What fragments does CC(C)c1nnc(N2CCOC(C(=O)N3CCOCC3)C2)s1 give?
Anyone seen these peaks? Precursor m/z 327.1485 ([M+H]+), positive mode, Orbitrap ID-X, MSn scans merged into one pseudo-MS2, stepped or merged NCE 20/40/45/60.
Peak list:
S [30-100%]: 212.0852, 327.1484
M [5-30%]: 84.0443, 84.9854, 127.0323, 156.0588, 170.0746, 184.0539
W [0-5%]: 56.0494, 57.9745, 240.0802
